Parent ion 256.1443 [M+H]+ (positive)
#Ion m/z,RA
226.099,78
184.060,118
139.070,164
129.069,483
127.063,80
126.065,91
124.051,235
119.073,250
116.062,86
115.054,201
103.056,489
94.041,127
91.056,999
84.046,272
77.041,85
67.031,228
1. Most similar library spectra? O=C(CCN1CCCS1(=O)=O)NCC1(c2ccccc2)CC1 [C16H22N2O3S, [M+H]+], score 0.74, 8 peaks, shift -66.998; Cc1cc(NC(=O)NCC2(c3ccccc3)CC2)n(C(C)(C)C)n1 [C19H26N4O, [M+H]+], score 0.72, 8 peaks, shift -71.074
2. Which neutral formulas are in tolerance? C15H17N3O (-0.5 ppm), C12H18FN3O2 (-5.0 ppm), C8H14FN9 (+5.5 ppm), C13H22NO2P (-7.0 ppm); 11 CHNOPSFCl formulas within 10 ppm
3. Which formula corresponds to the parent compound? C15H17N3O
4. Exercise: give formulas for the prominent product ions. 129.069 C10H9+; 124.051 C5H6N3O+; 119.073 C8H9N+; 115.054 C9H7+; 103.056 C8H7+; 94.041 C4H4N3+; 91.056 C7H7+; 67.031 C3H3N2+
5. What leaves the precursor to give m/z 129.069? C5H9N3O
6. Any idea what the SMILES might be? COc1ccnc(NCC2(c3ccccc3)CC2)n1
7. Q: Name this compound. 4-methoxy-N-[(1-phenylcyclopropyl)methyl]pyrimidin-2-amine
8. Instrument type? Bruker timsTOF Pro 2
9. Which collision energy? 40 eV
10. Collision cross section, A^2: 154.9
